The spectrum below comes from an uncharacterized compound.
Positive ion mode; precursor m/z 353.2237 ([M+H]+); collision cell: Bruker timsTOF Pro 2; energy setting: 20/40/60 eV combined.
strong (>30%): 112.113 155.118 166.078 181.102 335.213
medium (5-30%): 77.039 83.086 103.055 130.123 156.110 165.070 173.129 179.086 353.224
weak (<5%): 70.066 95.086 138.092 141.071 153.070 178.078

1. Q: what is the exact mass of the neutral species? 352.2151
2. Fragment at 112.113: C7H14N+
3. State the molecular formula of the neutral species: C22H28N2O2
4. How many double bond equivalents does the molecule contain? 10
5. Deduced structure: CC1(O)CCCN(C(=O)NC(Cc2ccccc2)c2ccccc2)CC1
